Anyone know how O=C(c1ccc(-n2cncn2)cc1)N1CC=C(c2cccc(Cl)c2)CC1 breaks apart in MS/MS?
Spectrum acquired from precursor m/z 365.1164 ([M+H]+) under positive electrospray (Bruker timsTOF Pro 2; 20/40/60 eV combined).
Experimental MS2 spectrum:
90.034/10 C6H4N+|117.045/4|118.029/17 C7H4NO+|131.061/2|142.078/2 C11H10+|144.056/3 C8H6N3+|145.040/19|145.064/73 C10H9O+|158.072/7|172.051/97 C9H6N3O+|201.078/100 C10H9N4O+|365.117/86 C20H18ClN4O+
Collision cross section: 207.9
